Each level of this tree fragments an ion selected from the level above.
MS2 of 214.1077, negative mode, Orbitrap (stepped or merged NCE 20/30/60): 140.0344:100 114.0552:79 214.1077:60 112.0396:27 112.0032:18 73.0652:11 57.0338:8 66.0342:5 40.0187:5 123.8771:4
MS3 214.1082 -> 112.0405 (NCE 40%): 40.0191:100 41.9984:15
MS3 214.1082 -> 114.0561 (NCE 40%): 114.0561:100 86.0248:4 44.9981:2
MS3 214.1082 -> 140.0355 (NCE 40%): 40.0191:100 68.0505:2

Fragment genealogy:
C10H16NO4- -(C5H10O2)-> C5H6NO2-
C10H16NO4- -(C5H8O2)-> C5H8NO2-
C10H16NO4- -(C4H10O)-> C6H6NO3-
Question: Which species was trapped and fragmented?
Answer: [M-H]-
Question: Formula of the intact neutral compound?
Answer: C10H17NO4
Question: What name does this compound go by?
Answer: N-Boc-D-proline
Question: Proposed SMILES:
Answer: CC(C)(C)OC(=O)N1CCCC1C(=O)O
